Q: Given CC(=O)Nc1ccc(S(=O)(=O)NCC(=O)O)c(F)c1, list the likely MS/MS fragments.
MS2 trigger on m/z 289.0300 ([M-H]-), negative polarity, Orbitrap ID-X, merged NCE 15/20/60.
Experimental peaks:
big peaks, 30-100%: m/z 64.9700, 90.0344, 91.9812, 110.0407, 132.0449, 135.9710, 152.0515, 196.0073, 241.0288, 269.0236, 289.0299
mid-size peaks, 5-30%: m/z 63.9620, 77.9650, 82.0293, 108.0450, 214.0181, 216.0138, 231.0246
small peaks, 0-5%: m/z 150.0556, 163.0506
